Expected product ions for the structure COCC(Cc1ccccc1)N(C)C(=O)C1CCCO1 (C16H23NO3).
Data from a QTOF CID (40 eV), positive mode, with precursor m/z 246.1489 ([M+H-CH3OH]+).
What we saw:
strong (>30%): 91.0557 115.0540 117.0697 176.1093
medium (5-30%): 116.0630 123.1164 133.0895
weak (<5%): 196.1457
Ion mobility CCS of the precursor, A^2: 153.8
